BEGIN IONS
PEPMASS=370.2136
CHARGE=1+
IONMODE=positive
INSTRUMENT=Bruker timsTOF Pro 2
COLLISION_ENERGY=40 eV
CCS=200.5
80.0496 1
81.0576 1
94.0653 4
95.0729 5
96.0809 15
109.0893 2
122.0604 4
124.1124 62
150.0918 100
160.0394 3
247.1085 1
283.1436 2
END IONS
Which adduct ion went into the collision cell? [M+H]+. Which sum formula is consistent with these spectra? C21H27N3O3. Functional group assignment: amide; benzene ring; morpholine. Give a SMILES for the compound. N(C(=O)c1cc(C)n(CC)c1C)c1cccc(C(=O)N2CCOCC2)c1C. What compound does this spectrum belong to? 1-ethyl-2,5-dimethyl-N-[2-methyl-3-(morpholine-4-carbonyl)phenyl]-1H-pyrrole-3-carboxamide.
